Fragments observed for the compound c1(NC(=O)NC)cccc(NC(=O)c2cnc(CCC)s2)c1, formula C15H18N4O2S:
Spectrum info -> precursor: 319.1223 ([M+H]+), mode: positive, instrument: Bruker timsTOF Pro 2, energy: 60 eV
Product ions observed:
83.9907/100
86.0065/44
92.0502/32
99.0144/1000
101.0099/42
126.0383/538
128.0340/28
128.0538/178
Collision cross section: 171.3
